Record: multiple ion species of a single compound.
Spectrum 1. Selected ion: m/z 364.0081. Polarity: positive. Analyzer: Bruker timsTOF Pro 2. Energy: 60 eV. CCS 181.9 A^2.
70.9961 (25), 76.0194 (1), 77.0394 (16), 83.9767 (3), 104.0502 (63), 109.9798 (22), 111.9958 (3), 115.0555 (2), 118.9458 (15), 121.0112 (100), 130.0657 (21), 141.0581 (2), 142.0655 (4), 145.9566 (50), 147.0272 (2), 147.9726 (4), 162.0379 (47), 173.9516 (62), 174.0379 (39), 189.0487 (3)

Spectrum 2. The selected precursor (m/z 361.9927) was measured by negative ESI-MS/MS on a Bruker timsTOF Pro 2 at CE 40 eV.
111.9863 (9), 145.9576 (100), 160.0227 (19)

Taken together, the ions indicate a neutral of 363.0008 from 364.0081 as [M+H]+; 363.0000 from 361.9927 as [M-H]-.
formula: C16H11Cl2N3OS
fragments: from the [M-H]- precursor, 160.0227 C9H6NS-, 145.9576 C5H2Cl2N-
smiles: O=C(NCc1cnc(-c2ccccc2)s1)c1c(Cl)cncc1Cl
